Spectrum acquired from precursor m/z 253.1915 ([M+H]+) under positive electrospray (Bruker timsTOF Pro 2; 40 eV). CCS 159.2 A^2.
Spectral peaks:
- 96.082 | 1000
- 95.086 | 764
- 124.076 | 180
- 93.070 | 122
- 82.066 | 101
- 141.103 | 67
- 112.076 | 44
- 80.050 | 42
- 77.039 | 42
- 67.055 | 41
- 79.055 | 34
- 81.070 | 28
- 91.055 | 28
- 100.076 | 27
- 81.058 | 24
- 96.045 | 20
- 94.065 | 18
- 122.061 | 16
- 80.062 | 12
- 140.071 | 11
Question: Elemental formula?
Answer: C14H24N2O2
Question: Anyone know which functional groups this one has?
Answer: amide, alcohol, tertiary amine, piperidine
Question: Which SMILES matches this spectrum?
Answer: NC(=O)CC1(O)CCCN(CC2=CCCCC2)C1
